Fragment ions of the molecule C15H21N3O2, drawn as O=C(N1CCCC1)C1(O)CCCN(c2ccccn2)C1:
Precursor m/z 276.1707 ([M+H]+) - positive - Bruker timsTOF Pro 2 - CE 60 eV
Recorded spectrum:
strong (>30%): 78.0345 [C5H4N+] 107.0609 [C6H7N2+] 121.0765 [C7H9N2+]
medium (5-30%): 80.0499 [C5H6N+] 119.0610 [C7H7N2+] 131.0604 [C8H7N2+] 149.0717 [C8H9N2O+] 159.0921 [C10H11N2+] 177.1027 [C10H13N2O+]
weak (<5%): 94.0530 [C5H6N2+] 95.0610 [C5H7N2+] 99.0686 [C5H9NO+] 120.0683 [C7H8N2+] 147.0923 [C9H11N2+]
